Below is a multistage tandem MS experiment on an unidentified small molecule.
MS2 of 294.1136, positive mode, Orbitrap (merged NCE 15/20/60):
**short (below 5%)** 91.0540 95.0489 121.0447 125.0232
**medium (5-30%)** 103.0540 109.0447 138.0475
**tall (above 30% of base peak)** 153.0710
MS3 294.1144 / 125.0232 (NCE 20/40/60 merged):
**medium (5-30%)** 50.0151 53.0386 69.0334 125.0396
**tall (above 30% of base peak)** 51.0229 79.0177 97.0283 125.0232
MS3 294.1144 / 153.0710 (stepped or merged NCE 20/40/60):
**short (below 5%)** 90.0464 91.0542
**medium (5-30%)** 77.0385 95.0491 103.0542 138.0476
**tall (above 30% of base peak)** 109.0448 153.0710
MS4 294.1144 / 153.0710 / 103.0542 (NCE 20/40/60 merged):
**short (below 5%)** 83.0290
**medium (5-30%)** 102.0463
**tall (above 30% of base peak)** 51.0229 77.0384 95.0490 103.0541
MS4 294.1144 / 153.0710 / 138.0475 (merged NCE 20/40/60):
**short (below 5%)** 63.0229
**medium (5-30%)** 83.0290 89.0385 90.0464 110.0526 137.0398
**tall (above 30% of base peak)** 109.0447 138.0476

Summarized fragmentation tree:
C15H17FNO4+, minus C9H12FNO gives C6H5O3+
C15H17FNO4+, minus C6H7NO3 gives C9H10FO+, minus CH3FO gives C8H7+
C15H17FNO4+, minus C6H7NO3 gives C9H10FO+, minus CH3 gives C8H7FO+
1. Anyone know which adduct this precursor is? [M+H]+
2. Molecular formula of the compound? C15H16FNO4
3. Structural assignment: c1cc(CNC(C)c2ccc(OC)c(F)c2)oc1C(=O)O
